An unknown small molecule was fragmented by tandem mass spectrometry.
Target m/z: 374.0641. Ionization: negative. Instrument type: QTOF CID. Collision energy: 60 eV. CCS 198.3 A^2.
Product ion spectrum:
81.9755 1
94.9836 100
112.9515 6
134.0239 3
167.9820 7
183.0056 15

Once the [M-H]- adduct is accounted for, M = 374.0641 + 1.0073 = 375.0714 Da.
Neutral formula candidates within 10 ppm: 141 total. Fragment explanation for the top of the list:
C17H17N3O3S2 +0.6 ppm, 100%
C17H15ClFN5S -1.9 ppm, 100%
C14H18FN3O4S2 -2.4 ppm, 100%
Tied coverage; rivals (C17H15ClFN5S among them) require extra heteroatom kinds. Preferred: C17H17N3O3S2, +0.6 ppm, RDBE 11.
Fragment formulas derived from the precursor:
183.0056 C7H7N2S2-, loss of C10H9NO3
167.9820 C6H4N2S2-, loss of C11H12NO3
On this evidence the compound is N-(3,4-dihydro-2H-1,5-benzodioxepin-7-yl)-2-(dimethylamino)thieno[2,3-d][1,3]thiazole-5-carboxamide (C17H17N3O3S2), SMILES c1(N(C)C)nc2sc(C(=O)Nc3ccc4c(c3)OCCCO4)cc2s1.
